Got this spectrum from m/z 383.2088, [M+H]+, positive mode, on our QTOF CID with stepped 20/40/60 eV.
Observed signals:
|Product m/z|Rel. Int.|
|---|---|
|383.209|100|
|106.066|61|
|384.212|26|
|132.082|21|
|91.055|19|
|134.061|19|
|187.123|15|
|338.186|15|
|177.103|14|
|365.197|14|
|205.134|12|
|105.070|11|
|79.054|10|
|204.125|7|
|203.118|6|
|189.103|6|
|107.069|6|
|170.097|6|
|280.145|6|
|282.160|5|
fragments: 365.197 C21H25N4O2+, 338.186 C20H24N3O2+, 187.123 C12H15N2+, 177.103 C10H13N2O+, 134.061 C8H8NO+, 132.082 C9H10N+, 106.066 C7H8N+, 91.055 C7H7+
formula: C21H26N4O3
name: 2-{4-[carbamoyl(phenyl)methyl]-6-hydroxy-1,4-diazepan-1-yl}-2-phenylacetamide
smiles: c1ccccc1C(C(N)=O)N1CCN(C(C(N)=O)c2ccccc2)CC(O)C1
